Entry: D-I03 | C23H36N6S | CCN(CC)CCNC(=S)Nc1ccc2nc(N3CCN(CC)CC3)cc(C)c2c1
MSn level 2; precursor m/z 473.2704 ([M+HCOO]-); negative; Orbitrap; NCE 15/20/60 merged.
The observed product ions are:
# High, 30-100%
427.2637 [C23H35N6S-]
# Mid, 5-30%
197.0955,269.1764
# Low, 0-5%
171.0802 [C10H9N3-]
